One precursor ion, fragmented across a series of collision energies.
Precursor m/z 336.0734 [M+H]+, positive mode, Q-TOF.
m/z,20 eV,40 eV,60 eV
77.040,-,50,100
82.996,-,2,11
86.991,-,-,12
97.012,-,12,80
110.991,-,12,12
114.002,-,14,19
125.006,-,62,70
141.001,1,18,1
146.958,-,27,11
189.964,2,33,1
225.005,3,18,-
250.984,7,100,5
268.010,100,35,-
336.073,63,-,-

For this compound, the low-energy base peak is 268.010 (C11H10NO3S2+) and the high-energy base peak is 77.040 (C6H5+).
{"fragments": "268.010 C11H10NO3S2+; 250.984 C11H7O3S2+; 225.005 C10H9O2S2+; 189.964 C5H4NO3S2+; 146.958 C4H3O2S2+; 141.001 C6H5O2S+; 125.006 C6H5OS+; 110.991 C5H3OS+", "formula": "C16H17NO3S2", "smiles": "O=C(NC1CCCC1)c1ccc(S(=O)(=O)c2ccccc2)s1"}
